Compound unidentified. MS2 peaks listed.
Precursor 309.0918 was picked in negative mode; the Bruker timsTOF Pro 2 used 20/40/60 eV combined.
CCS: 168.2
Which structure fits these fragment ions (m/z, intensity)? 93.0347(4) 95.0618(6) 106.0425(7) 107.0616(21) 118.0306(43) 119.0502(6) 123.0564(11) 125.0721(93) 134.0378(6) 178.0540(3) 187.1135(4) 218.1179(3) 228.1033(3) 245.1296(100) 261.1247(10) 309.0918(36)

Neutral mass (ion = [M-H]-): 309.0918 + 1.0073 = 310.0991 Da.
Filtering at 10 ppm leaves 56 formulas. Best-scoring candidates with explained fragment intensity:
C14H18N2O4S +1.1 ppm, 86%
C13H16FN4O2P -1.3 ppm, 65%
C14H16ClFN4O -1.9 ppm, 63%
C10H17F2N4O3P -5.0 ppm, 65%
C11H17ClF2N4O2 -5.6 ppm, 64%
Since C14H18N2O4S explains more fragment intensity than any rival, it was chosen (+1.1 ppm, RDBE 7).
Fragment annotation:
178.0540 C6H12NO3S-, loss of C8H5NO
118.0306 C7H4NO-, loss of C7H13NO3S
So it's c1ccc2onc(CS(=O)(=O)NC3CCCOCC3)c2c1, which fits C14H18N2O4S.
Configuration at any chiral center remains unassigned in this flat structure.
